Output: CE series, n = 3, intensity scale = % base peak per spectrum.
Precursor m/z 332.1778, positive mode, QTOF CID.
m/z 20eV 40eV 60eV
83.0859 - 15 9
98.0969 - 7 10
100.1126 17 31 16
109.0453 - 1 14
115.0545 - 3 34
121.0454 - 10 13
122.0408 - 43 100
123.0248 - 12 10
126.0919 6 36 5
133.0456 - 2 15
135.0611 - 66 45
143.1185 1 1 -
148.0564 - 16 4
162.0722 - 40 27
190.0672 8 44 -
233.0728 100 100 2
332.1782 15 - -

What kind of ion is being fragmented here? [M+H]+. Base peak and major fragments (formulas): 233.0728 C12H10FN2O2+; 190.0672 C11H9FNO+; 162.0722 C10H9FN+; 148.0564 C9H7FN+; 126.0919 C7H12NO+; 109.0453 C7H6F+; 100.1126 C6H14N+; 83.0859 C6H11+. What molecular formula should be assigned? C18H22FN3O2. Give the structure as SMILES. CC1CCCN(C(=O)NCCc2coc(-c3ccc(F)cc3)n2)C1. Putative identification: N-{2-[2-(4-fluorophenyl)-1,3-oxazol-4-yl]ethyl}-3-methylpiperidine-1-carboxamide.
